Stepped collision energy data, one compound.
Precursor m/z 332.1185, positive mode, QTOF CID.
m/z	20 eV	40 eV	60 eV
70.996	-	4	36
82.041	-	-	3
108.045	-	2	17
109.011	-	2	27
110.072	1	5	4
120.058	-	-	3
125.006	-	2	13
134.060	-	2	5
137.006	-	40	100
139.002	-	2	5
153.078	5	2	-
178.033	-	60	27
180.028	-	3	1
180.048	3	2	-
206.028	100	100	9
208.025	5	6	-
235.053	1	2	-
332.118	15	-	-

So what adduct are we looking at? [M+H]+
List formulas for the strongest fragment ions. 206.028 C10H8NO2S+; 178.033 C9H8NOS+
Candidate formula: C15H17N5O2S
Output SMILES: c1(C)nc(-c2ccc(C)o2)sc1C(=O)NCc1nncn1CC
